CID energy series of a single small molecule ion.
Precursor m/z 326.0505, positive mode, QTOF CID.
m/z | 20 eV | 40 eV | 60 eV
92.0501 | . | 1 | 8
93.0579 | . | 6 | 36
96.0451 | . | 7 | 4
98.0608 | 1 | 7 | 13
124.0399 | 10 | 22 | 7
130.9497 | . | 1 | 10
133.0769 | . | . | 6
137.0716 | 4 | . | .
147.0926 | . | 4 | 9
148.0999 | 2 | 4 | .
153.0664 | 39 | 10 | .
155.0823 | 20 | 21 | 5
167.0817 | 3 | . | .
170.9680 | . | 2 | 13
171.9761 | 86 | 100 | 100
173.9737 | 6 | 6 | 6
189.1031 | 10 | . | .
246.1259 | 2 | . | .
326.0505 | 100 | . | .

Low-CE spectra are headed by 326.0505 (C13H17BrN3O2+); high-CE spectra are headed by 171.9761 (C6H7BrN+).
1. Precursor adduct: [M+H]+
2. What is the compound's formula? C13H16BrN3O2
3. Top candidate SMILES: Cc1nc(C)c(C(=O)N(C)Cc2cc(Br)cn2C)o1
